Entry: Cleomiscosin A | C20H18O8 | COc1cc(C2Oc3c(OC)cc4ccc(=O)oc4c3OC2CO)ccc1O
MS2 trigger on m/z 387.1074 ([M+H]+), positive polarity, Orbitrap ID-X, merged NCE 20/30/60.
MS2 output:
MAJOR: 130.0410 [C9H6O+] 131.0489 [C9H7O+] 147.0438 [C9H7O2+] 161.0596 [C10H9O2+] 162.0674 [C10H10O2+] 337.0705 [C19H13O6+] 387.1067 [C20H19O8+] | MODERATE: 102.0460 [C8H6+] 145.0646 [C10H9O+] 163.0752 [C10H11O2+] 207.0289 [C10H7O5+] 369.0961 [C20H17O7+]
